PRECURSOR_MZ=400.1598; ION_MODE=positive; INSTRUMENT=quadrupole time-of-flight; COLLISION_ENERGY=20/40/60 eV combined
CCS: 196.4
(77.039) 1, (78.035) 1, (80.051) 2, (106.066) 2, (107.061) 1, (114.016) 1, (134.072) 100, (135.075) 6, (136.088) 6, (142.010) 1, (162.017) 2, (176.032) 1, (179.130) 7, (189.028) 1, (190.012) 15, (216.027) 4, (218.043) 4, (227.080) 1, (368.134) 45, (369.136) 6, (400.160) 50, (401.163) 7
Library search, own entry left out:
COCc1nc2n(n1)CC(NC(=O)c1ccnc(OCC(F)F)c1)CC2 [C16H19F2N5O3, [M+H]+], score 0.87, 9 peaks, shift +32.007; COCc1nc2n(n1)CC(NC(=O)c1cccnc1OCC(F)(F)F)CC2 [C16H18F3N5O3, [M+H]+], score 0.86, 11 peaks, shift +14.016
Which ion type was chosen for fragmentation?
[M+H]+
Neutral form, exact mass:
399.1518
Formula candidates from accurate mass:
C17H20F3N5O3 (+1.8 ppm), C11H25N7O7S (-2.7 ppm), C14H29N3O6S2 (+6.9 ppm), C17H32Cl2NO3P (+7.1 ppm), C16H26N5O3PS (+7.8 ppm); 110 CHNOPSFCl formulas within 10 ppm
Anyone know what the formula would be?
C17H20F3N5O3
Exercise: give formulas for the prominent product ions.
368.134 C16H17F3N5O2+, 216.027 C9H5F3NO2+, 190.012 C7H3F3NO2+
Predicted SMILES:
CCOc1nc(C(F)(F)F)ccc1C(=O)NC1CCc2nc(COC)nn2C1
